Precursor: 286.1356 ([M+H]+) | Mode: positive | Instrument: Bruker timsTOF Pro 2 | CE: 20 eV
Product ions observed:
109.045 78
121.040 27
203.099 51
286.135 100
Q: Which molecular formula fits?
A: C16H16FN3O
Q: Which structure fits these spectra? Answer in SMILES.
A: C(Nc1ccc(C(=O)NCC=C)cn1)c1cccc(F)c1
